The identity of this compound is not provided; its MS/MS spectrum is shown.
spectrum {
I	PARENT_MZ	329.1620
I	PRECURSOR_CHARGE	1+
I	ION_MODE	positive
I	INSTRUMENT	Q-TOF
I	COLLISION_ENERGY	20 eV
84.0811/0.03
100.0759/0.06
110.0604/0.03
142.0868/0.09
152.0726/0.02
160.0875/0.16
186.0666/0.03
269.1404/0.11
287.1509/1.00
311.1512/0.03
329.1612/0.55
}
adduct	[M+H]+
neutral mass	328.1535
precursor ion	C17H21N4O3+
fragments	287.1509 C15H19N4O2+, 269.1404 C15H17N4O+, 160.0875 C9H10N3+
neutral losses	C2H2O (ketene) to 287.1509
diagnostic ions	84.0811 = tetrahydropyridinium (piperidine type)
formula	C17H20N4O3
rdbe	10
groups	amide, alcohol, benzene ring, piperidine, pyrazole
smiles	CC(=O)N1CCCC(O)(C(=O)Nc2cnn(-c3ccccc3)c2)C1
